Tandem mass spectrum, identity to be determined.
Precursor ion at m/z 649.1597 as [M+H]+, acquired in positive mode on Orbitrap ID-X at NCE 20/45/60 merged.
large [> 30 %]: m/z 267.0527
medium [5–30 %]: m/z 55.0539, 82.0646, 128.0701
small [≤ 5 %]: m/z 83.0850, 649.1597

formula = C29H34Cl2N6O3S2
class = Diazinanes / Piperazines
name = Avatrombopag
smiles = O=C(Nc1nc(-c2cc(Cl)cs2)c(N2CCN(C3CCCCC3)CC2)s1)c1cnc(N2CCC(C(=O)O)CC2)c(Cl)c1
